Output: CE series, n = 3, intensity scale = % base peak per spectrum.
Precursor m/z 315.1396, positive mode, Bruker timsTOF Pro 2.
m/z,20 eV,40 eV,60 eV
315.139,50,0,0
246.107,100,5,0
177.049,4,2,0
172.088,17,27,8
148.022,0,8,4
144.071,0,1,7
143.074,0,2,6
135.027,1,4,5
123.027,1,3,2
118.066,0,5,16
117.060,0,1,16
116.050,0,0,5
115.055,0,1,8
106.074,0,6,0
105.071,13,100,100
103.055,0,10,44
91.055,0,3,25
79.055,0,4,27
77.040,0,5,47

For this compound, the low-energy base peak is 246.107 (C13H16N3S+) and the high-energy base peak is 105.071 (C8H9+).
Ion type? [M+H]+. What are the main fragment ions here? 246.107 C13H16N3S+, 172.088 C10H10N3+, 118.066 C8H8N+, 105.071 C8H9+, 103.055 C8H7+, 91.055 C7H7+, 79.055 C6H7+, 77.040 C6H5+. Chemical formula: C15H18N6S. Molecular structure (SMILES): CC(C)c1nsc(NCc2cccc(Cn3cncn3)c2)n1.
